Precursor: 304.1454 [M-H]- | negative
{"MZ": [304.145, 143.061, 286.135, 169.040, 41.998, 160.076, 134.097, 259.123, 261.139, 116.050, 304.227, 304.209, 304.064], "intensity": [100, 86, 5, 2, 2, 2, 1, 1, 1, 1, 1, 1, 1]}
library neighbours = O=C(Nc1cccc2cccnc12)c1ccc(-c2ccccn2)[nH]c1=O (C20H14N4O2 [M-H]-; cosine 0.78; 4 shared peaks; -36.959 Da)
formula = C19H19N3O
precursor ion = C19H18N3O-
rdbe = 12
smiles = Cc1cc(C)c(NC(=O)c2cc3ccccc3nc2N)c(C)c1
instrument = Orbitrap ID-X
collision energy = merged NCE 20/45/60
